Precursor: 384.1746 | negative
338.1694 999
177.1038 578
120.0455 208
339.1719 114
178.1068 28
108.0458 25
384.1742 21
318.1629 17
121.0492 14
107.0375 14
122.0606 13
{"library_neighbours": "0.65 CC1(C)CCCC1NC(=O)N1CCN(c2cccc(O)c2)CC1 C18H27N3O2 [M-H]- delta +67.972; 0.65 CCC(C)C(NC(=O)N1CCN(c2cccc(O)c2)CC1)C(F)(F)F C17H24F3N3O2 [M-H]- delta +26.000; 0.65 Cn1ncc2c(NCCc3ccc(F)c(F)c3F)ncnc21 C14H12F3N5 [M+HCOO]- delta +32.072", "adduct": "[M+HCOO]-", "formula": "C17H23F2N3O2", "precursor_ion": "C18H24F2N3O4-", "fragments": "338.1694 C17H22F2N3O2-, 177.1038 C10H13N2O-, 120.0455 C7H6NO-", "neutral_losses": "CH2O2 (formic acid from the adduct) to 338.1694", "smiles": "O=C(NC1CCCC(F)(F)C1)N1CCN(c2cccc(O)c2)CC1", "instrument": "Bruker timsTOF Pro 2", "collision_energy": "stepped 20/40/60 eV", "ccs": "183.3"}
